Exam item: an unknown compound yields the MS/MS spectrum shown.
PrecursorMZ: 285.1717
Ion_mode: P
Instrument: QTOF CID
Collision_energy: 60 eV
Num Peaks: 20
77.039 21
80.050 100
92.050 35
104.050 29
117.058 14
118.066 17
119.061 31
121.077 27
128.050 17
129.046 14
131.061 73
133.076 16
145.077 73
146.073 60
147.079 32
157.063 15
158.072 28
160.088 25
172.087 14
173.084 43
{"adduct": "[M+H]+", "formula": "C16H20N4O", "smiles": "c1(NC(=O)CC2CCC2)cccc(Nc2cnn(C)c2)c1", "name": "2-cyclobutyl-N-{3-[(1-methyl-1H-pyrazol-4-yl)amino]phenyl}acetamide"}
